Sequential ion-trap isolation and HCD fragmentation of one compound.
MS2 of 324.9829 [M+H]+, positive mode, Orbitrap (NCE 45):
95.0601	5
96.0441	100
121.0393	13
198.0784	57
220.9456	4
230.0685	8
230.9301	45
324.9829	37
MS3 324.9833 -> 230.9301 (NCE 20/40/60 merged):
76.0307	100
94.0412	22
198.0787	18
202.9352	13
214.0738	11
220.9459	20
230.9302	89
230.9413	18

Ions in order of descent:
C12H10IN2O+ -(C5H6N2)-> C7H4IO+
{"formula": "C12H9IN2O", "smiles": "O=C(Nc1cccnc1)c1cccc(I)c1", "name": "3-iodo-N-(pyridin-3-yl)benzamide"}
